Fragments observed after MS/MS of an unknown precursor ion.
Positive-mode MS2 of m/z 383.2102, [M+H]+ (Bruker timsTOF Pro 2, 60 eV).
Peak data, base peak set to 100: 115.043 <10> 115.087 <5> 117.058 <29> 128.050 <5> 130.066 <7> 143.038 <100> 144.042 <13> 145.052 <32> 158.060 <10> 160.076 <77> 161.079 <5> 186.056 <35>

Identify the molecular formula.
C21H26N4O3
Proper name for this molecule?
1-ethyl-3-[1-(3-methoxyquinoline-4-carbonyl)piperidin-4-yl]imidazolidin-2-one
SMILES:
CCN1CCN(C2CCN(C(=O)c3c(OC)cnc4ccccc34)CC2)C1=O
